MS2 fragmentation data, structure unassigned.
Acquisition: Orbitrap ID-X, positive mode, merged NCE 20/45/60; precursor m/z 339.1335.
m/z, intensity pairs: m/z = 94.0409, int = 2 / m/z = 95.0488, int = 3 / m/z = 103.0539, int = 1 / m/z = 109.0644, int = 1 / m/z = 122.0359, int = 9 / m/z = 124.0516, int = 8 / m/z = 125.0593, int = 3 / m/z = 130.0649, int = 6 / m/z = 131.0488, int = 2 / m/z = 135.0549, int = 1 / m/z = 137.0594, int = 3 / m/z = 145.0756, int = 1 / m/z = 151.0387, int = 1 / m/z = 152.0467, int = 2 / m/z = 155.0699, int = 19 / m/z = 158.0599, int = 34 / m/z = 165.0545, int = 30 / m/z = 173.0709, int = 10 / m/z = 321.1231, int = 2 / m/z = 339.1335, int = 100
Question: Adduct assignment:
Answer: [M+H]+
Question: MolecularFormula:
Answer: C19H18N2O4
Question: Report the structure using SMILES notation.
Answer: COc1cc(OC)cc(C(=O)NCc2ccc(-c3ccoc3)nc2)c1
